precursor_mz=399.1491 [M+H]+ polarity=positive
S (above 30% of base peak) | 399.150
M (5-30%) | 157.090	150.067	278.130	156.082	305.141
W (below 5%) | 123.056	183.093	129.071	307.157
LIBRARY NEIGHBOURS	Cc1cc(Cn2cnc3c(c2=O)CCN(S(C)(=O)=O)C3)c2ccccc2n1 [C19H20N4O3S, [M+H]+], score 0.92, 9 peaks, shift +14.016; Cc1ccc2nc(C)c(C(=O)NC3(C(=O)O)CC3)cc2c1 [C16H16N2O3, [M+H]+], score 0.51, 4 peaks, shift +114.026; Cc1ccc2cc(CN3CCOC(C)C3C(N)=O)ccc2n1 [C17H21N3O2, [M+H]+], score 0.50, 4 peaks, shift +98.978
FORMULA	C20H22N4O3S
FRAGMENTS	305.141 C18H17N4O+, 278.130 C17H16N3O+, 157.090 C11H11N+, 156.082 C11H10N+, 150.067 C7H8N3O+
GROUPS	sulfonamide, benzene ring, pyridine, pyrimidine
SMILES	CCS(=O)(=O)N1CCc2c(ncn(Cc3cc(C)nc4ccccc34)c2=O)C1
NAME	7-(ethanesulfonyl)-3-[(2-methylquinolin-4-yl)methyl]-3H,4H,5H,6H,7H,8H-pyrido[3,4-d]pyrimidin-4-one
INSTRUMENT	Bruker timsTOF Pro 2
COLLISION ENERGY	stepped 20/40/60 eV
CCS	190.4
